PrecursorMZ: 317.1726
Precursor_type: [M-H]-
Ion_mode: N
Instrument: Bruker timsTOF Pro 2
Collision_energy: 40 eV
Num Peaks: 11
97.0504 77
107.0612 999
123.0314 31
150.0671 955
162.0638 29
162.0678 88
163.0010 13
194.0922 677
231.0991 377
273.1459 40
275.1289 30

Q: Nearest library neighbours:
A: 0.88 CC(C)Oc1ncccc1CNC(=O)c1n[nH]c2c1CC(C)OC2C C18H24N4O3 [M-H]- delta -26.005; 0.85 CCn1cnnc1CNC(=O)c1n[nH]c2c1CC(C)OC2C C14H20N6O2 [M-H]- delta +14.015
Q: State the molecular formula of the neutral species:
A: C15H22N6O2
Q: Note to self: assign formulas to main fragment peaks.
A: 231.0991 C10H11N6O-; 194.0922 C9H12N3O2-; 162.0678 C8H8N3O-; 150.0671 C7H8N3O-; 107.0612 C6H7N2-
Q: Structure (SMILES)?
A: CC1Cc2c(C(=O)NCc3nncn3C(C)C)n[nH]c2C(C)O1
